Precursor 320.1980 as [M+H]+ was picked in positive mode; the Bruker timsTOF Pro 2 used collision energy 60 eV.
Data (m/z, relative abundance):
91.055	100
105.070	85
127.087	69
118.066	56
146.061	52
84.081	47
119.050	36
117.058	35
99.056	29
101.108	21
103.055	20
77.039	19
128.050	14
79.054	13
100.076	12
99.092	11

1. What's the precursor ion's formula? C17H26N3O3+
2. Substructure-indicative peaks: 91.055 = benzyl/tropylium, 77.039 = phenyl
3. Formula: C17H25N3O3
4. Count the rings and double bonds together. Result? 7
5. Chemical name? 4-acetyl-N-{[2-(methoxymethyl)phenyl]methyl}-1,4-diazepane-1-carboxamide
6. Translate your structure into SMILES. COCc1ccccc1CNC(=O)N1CCCN(C(C)=O)CC1
